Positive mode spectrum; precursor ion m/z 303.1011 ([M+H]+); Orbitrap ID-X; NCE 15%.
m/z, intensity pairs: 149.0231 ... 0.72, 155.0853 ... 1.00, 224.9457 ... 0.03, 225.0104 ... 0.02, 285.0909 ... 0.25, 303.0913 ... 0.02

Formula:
C20H14O3
Exercise: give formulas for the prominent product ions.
285.0909 C20H13O2+, 155.0853 C12H11+, 149.0231 C8H5O3+
Elucidated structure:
C1Cc2cccc3c(C(=O)c4ccccc4C(=O)O)ccc1c23
